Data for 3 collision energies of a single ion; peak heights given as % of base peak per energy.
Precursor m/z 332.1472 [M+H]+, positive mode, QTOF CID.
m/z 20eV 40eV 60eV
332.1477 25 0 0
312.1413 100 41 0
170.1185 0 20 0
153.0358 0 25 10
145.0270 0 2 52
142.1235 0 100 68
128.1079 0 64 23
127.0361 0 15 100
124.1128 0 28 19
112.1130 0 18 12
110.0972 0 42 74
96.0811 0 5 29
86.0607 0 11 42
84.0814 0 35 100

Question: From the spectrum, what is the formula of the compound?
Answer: C16H20F3NO3
Question: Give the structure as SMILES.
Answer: CC1(C)CN(C(=O)COc2ccccc2C(F)(F)F)CCC1O
Question: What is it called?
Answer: 1-(4-hydroxy-3,3-dimethylpiperidin-1-yl)-2-[2-(trifluoromethyl)phenoxy]ethan-1-one
